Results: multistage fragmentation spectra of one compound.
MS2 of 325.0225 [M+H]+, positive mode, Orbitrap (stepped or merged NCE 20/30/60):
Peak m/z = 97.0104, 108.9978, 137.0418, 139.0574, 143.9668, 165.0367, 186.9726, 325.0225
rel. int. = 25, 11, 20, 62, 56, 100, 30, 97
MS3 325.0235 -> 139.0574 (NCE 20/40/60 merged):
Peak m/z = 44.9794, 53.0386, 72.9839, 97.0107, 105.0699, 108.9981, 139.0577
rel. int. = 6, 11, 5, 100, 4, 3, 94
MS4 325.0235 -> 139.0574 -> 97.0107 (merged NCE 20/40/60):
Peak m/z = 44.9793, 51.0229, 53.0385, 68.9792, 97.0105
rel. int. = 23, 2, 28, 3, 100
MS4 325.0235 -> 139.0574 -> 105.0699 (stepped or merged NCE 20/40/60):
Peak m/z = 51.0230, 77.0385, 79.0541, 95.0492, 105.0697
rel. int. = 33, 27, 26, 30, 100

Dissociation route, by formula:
C14H14ClN2OS2+ -(C6H3ClN2OS)-> C8H11S+ -(C3H6)-> C5H5S+
C14H14ClN2OS2+ -(C6H3ClN2OS)-> C8H11S+ -(H2S)-> C8H9+
Formula: C14H13ClN2OS2
Smiles: O=C(NN=Cc1ccc(Cl)s1)c1csc2c1CCCC2
